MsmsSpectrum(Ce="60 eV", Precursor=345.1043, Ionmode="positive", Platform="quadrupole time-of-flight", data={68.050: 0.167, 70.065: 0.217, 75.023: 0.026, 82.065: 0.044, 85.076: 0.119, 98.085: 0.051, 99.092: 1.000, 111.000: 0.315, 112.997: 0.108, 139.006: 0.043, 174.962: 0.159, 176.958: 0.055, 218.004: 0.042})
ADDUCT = [M+H]+
NEUTRAL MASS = 344.0961
PRECURSOR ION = C15H22ClN2O3S+
FRAGMENTS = 174.962 C6H4ClO2S+; 111.000 C6H4Cl+; 99.092 C5H11N2+; 70.065 C4H8N+; 68.050 C4H6N+
FORMULA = C15H21ClN2O3S
RDBE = 6
GROUPS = amide; sulfonamide; benzene ring; aryl chloride
SMILES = S(=O)(=O)(c1ccccc1Cl)N1CCCN(C(=O)C(C)C)CC1
